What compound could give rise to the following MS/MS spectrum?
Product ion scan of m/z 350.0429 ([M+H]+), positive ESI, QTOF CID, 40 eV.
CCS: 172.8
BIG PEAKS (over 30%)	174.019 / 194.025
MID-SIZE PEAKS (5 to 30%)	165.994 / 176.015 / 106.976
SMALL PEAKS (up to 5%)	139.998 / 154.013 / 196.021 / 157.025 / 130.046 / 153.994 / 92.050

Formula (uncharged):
C12H10F3N3O4S
Anyone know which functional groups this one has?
amide, nitro, furan, thiazole, trifluoromethyl
Top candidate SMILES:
C(F)(F)(F)c1csc(C(CC)NC(=O)c2ccc([N+](=O)[O-])o2)n1
